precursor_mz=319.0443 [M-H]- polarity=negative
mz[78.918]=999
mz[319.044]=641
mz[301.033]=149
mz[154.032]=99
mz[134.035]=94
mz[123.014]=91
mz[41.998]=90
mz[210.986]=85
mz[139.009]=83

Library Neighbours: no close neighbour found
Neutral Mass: 320.0524
Formula: C15H17BrN2O
Fragments: 301.033 C15H14BrN2-; 210.986 C8H8BrN2-; 78.918 Br-; 41.998 CNO-
Smiles: c1cc(C(C)=NNC(=O)C2CC23CCC3)ccc1Br
Instrument: Orbitrap ID-X
Collision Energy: NCE 20/30/60 merged
